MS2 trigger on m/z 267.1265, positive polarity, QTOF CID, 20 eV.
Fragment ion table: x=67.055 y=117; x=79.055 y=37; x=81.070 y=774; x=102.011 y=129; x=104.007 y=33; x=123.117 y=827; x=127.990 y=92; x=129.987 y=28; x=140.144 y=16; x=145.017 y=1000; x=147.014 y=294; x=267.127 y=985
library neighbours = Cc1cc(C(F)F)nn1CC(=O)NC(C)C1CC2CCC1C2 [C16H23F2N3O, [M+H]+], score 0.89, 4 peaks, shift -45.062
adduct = [M+H]+
formula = C14H19ClN2O
smiles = O=C(NC(C)C1CC2CCC1C2)c1cc(Cl)c[nH]1
